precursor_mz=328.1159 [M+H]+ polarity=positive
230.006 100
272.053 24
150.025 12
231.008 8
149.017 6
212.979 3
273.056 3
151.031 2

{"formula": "C14H21N3O2S2", "precursor_ion": "C14H22N3O2S2+", "groups": "sulfonamide, thioether, benzene ring, imidazole", "smiles": "CCCn1c(SC(C)CC)nc2cc(S(N)(=O)=O)ccc21", "name": "2-(butan-2-ylsulfanyl)-1-propyl-1H-1,3-benzodiazole-5-sulfonamide", "instrument": "Bruker timsTOF Pro 2", "collision_energy": "40 eV", "ccs": "179.6"}
